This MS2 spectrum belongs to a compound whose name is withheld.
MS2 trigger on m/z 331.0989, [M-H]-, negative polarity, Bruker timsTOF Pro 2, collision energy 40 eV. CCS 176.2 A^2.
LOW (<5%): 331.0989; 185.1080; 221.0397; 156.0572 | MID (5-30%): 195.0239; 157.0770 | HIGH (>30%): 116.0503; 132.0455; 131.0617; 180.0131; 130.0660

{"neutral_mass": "332.1055", "formula": "C14H16N6O2S", "groups": "nitrile; sulfonamide; benzene ring", "smiles": "Cc1cc(S(=O)(=O)NC2CCc3nnnn3CC2)ccc1C#N"}
